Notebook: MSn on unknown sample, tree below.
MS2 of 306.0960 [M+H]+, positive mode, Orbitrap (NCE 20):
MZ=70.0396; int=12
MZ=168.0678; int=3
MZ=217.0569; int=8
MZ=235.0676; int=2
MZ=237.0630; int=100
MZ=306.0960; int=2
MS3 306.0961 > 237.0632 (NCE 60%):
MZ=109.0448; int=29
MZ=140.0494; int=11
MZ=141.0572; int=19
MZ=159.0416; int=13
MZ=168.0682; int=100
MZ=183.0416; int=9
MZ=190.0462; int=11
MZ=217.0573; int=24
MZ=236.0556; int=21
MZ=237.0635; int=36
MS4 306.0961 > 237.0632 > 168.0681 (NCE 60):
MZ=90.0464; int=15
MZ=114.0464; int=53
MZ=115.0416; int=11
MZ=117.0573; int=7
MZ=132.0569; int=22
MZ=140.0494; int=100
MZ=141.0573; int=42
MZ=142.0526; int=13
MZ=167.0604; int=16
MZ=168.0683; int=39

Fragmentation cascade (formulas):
C14H11F3N5+ -(C2H3N3)-> C12H8F3N2+ -(CF3)-> C11H8N2+
1. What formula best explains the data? C14H10F3N5
2. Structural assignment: FC(F)(F)c1cccc(-n2cccc2C=Nn2cnnc2)c1
